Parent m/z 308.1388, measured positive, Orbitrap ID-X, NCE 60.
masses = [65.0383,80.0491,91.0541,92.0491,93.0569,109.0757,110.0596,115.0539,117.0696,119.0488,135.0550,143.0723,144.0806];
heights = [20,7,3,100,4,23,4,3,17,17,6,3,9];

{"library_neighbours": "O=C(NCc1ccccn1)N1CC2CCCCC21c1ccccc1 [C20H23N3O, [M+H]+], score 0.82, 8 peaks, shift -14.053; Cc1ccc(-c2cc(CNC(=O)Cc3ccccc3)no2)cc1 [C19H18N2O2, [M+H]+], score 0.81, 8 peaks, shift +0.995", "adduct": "[M+H]+", "formula": "C18H17N3O2", "rdbe": "12", "smiles": "n1cccc(CNC(=O)Cc2cc(-c3ccc(C)cc3)on2)c1"}
